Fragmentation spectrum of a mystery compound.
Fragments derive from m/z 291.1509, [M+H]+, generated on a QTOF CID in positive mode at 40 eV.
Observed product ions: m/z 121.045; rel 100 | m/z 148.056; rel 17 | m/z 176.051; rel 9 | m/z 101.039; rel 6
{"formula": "C16H19FN2O2", "name": "4-{[2-(4-fluorophenyl)-1,3-oxazol-4-yl]methyl}-3,3-dimethylmorpholine", "smiles": "CC1(C)COCCN1Cc1coc(-c2ccc(F)cc2)n1"}
